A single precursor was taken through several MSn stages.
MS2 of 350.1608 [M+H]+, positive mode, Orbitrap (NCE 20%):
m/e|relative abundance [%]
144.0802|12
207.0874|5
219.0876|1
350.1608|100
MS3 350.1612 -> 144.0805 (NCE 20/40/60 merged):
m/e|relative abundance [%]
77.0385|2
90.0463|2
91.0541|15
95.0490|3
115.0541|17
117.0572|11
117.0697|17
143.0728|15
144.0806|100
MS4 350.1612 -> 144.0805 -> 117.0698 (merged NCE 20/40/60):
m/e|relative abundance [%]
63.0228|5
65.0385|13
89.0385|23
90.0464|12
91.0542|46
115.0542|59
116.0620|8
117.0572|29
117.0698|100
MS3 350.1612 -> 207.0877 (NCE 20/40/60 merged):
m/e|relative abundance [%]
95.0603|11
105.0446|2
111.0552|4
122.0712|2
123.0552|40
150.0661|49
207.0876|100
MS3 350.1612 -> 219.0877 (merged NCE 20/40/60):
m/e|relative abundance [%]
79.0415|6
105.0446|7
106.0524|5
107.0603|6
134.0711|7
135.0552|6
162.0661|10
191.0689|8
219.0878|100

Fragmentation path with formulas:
C19H20N5O2+ -(C9H10N4O2)-> C10H10N+ -(CHN)-> C9H9+
C19H20N5O2+ -(C10H9N)-> C9H11N4O2+
C19H20N5O2+ -(C9H9N)-> C10H11N4O2+
1. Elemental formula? C19H19N5O2
2. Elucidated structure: c1[nH]c2ccccc2c1CCNc1ccnc2c1c(=O)n(C)c(=O)n2C
